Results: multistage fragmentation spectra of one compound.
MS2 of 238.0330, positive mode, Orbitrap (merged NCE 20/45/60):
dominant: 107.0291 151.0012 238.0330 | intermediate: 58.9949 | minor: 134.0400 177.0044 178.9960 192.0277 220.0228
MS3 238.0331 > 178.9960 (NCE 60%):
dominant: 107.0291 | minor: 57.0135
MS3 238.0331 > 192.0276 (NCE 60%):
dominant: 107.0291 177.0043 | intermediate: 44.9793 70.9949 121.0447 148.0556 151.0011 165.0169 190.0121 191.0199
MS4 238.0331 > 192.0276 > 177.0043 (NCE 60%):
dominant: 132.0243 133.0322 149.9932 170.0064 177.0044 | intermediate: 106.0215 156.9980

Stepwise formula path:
C11H9FNO2S+ -(C2H5NO)-> C9H4FOS+
C11H9FNO2S+ -(CH2O2)-> C10H7FNS+ -(CH3)-> C9H4FNS+
1. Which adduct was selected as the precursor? [M+H]+
2. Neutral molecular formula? C11H8FNO2S
3. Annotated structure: Cc1nc(C(=O)O)c(-c2ccc(F)cc2)s1
